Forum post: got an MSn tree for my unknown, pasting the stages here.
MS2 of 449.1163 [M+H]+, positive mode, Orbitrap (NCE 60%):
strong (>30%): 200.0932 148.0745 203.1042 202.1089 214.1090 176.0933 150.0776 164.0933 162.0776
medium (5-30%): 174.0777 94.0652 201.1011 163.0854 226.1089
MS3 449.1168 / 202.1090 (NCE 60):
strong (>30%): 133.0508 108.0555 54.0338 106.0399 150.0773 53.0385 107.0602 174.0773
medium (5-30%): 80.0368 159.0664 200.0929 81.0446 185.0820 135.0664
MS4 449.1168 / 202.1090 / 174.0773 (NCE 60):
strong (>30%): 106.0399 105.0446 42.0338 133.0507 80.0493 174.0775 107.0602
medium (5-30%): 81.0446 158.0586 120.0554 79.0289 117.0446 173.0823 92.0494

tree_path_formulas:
C19H22ClN6O3S+, minus C9H10ClNO3S gives C10H12N5+, minus C2H4 gives C8H8N5+
Molecular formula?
C19H21ClN6O3S
Exam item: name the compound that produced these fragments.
6-[5-(5-chloro-2-methoxybenzenesulfonyl)-octahydropyrrolo[3,4-c]pyrrol-2-yl]-9-methyl-9H-purine
Q: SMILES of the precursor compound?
COc1ccc(Cl)cc1S(=O)(=O)N1CC2CN(c3ncnc4c3ncn4C)CC2C1
